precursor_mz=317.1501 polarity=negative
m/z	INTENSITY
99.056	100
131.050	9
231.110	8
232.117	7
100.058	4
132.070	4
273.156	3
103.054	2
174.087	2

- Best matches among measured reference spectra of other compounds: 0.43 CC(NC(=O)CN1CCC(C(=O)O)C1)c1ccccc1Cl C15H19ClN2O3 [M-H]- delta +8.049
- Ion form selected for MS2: [M-H]-
- Candidate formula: C17H22N2O4
- Deduced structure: CC(C)N1CCC(NC(=O)CCc2ccc(C(=O)O)cc2)C1=O
- MS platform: Bruker timsTOF Pro 2
- Which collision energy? 40 eV
- Collision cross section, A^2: 183.7
